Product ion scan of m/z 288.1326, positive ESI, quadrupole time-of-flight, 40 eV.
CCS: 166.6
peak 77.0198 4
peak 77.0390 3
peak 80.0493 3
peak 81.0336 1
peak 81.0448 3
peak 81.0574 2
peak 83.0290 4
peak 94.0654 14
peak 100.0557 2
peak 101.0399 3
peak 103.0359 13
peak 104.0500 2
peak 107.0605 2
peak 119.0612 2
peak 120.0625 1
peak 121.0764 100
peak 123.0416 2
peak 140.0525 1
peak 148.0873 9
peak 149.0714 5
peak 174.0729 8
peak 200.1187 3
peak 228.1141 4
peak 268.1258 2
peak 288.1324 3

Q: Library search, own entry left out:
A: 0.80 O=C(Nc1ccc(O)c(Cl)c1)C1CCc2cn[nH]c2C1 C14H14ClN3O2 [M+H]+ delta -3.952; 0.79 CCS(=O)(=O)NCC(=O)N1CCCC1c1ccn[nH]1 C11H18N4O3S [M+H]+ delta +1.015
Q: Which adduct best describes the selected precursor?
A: [M+H]+
Q: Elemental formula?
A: C13H16F3N3O
Q: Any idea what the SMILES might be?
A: O=C(NCC1(C(F)(F)F)CC1)C1CCc2[nH]ncc2C1
